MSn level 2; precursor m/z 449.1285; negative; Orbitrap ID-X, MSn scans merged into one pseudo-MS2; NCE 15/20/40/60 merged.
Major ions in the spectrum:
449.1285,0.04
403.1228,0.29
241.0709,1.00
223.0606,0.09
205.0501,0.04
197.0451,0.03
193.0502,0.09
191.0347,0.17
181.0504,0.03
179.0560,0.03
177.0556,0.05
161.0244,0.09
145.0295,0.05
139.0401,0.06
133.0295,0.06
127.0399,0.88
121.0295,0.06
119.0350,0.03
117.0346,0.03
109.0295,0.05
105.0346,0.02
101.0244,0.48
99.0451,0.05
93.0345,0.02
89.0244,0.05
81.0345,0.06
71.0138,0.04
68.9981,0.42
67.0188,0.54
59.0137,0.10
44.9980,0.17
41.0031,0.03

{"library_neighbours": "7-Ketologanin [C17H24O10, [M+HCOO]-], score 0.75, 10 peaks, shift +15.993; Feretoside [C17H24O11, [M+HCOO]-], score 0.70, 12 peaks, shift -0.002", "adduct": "[M+HCOO]-", "formula": "C17H24O11", "neutral_losses": "CH2O2 (formic acid from the adduct) to 403.1228", "rdbe": "6", "class": "Lipids and lipid-like molecules > Prenol lipids > Terpene glycosides", "smiles": "O(C)C(=O)C1=COC(OC2OC(CO)C(O)C(O)C2O)C2C1C=CC2(O)CO", "name": "Gardenoside", "main_family": "Rubiaceae"}
